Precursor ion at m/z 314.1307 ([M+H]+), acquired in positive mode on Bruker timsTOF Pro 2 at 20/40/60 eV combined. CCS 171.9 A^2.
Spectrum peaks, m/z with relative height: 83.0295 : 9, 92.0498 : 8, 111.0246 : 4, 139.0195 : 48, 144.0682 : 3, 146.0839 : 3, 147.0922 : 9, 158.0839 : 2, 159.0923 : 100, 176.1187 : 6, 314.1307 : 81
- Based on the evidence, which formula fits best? C17H16FN3O2
- 2D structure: Cc1cccn2cc(CCNC(=O)c3ccc(O)cc3F)nc12
